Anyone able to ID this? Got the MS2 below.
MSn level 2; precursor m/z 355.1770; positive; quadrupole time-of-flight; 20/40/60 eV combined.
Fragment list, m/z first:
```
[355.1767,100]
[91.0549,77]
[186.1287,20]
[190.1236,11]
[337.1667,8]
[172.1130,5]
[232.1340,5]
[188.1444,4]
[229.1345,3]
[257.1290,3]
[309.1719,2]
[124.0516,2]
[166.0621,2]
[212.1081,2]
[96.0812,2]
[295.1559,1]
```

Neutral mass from [M+H]+: 355.1770 - 1.0073 = 354.1697 Da.
Tolerance 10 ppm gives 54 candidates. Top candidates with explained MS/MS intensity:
C19H22N4O3 +1.5 ppm, 100%
C13H23N8O2P +4.4 ppm, 100%
C12H19FN10O2 +5.9 ppm, 100%
Parsimony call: C19H22N4O3 (+1.5 ppm, RDBE 11) beats C13H23N8O2P, which covers the fragments equally but needs more heteroatom kinds.
Here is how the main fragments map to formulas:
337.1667 C19H21N4O2+, loss of water (H2O)
190.1236 C12H16NO+, loss of C7H7N3O2
186.1287 C13H16N+, loss of C6H7N3O3
172.1130 C12H14N+, loss of C7H9N3O3
91.0549 C7H7+, loss of C12H16N4O3; benzyl/tropylium
Bond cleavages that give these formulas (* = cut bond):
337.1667 *C1(Cc2nc(-c3ncoc3C)no2)CCCN(Cc2ccccc2)C1
190.1236 *C1(O)CCCN(Cc2ccccc2)C1
186.1287 *CC1(*)CCCN(Cc2ccccc2)C1
172.1130 *C1(*)CCCN(Cc2ccccc2)C1
Output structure Cc1ocnc1-c1noc(CC2(O)CCCN(Cc3ccccc3)C2)n1, formula C19H22N4O3.
